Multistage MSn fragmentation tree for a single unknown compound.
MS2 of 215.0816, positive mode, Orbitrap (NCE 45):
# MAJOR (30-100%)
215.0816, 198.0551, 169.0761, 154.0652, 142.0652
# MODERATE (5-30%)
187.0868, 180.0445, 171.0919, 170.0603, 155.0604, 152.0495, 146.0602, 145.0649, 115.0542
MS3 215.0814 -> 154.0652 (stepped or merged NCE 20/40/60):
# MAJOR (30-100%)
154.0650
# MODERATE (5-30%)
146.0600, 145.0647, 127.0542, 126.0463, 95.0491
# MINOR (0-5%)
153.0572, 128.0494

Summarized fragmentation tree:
C12H11N2O2+ -(CH3NO2)-> C11H8N+
Q: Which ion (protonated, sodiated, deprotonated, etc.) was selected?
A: [M+H]+
Q: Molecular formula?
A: C12H10N2O2
Q: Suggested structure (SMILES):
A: Nc1ncc(C(=O)O)cc1-c1ccccc1
